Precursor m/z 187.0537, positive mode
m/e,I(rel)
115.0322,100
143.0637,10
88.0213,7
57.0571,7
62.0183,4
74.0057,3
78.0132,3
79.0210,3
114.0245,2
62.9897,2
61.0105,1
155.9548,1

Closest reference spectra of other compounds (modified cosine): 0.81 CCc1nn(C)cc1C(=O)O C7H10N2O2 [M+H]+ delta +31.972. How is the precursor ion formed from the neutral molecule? [M+H]+. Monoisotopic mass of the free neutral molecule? 186.0463. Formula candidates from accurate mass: C7H10N2O2S (+0.7 ppm), C7H7F5 (-2.0 ppm), C6H12ClFO3 (+2.8 ppm), C15H6 (-2.8 ppm); 6 CHNOPSFCl formulas within 5 ppm. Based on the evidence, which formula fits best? C7H10N2O2S. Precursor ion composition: C7H11N2O2S+. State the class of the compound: Azoles / Imidazoles. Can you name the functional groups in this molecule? imidazole. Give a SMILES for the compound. S=c1n(C)ccn1C(=O)OCC. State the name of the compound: Carbimazole. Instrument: Orbitrap ID-X. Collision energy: 30% (normalized).
